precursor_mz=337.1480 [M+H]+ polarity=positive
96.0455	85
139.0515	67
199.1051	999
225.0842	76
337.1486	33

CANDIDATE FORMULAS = C16H18F2N4O2 (+2.8 ppm), C18H24O4S (+3.6 ppm), C16H27ClFO2P (-4.2 ppm), C15H28O4S2 (-6.5 ppm), C21H18F2N2 (-9.2 ppm); 53 CHNOPSFCl formulas within 10 ppm
FORMULA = C16H18F2N4O2
PRECURSOR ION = C16H19F2N4O2+
FRAGMENTS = 225.0842 C11H11F2N2O+, 199.1051 C10H13F2N2+, 139.0515 C6H7N2O2+
RDBE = 9
SMILES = Cc1ocnc1CNC(=O)N1CCN(c2cc(F)ccc2F)CC1
INSTRUMENT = Bruker timsTOF Pro 2
COLLISION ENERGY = 20 eV
CCS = 180.6
